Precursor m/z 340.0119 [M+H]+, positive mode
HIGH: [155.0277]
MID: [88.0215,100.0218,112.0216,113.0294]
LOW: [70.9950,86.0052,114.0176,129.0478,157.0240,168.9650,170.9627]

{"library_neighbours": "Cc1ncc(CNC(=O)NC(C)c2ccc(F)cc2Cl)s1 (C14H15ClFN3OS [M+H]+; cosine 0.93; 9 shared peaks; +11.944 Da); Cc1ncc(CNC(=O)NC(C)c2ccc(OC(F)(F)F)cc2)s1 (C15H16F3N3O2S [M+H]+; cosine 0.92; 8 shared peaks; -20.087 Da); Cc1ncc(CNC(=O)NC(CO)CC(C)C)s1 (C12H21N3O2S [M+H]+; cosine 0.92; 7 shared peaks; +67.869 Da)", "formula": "C13H14BrN3OS", "smiles": "Cc1ncc(CNC(=O)NCc2ccc(Br)cc2)s1", "instrument": "Bruker timsTOF Pro 2", "collision_energy": "40 eV", "ccs": "167.2"}
